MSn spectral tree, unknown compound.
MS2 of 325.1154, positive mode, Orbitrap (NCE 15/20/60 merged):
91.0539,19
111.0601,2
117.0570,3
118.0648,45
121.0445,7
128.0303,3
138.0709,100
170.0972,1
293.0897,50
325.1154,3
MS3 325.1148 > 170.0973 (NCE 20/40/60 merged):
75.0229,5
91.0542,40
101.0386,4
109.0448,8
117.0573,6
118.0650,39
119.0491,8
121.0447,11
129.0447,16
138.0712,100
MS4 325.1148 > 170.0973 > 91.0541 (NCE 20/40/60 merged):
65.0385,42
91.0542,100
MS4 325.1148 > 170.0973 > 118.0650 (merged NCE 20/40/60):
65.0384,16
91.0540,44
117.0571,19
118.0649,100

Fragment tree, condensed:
C16H16F3N2O2+ -(C7H3F2NO)-> C9H13FNO+ -(C2H6FNO)-> C7H7+
C16H16F3N2O2+ -(C7H3F2NO)-> C9H13FNO+ -(CH5FO)-> C8H8N+
Q: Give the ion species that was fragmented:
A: [M+H]+
Q: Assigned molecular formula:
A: C16H15F3N2O2
Q: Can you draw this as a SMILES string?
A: COC(CNC(=O)Nc1c(F)cccc1F)c1cccc(F)c1
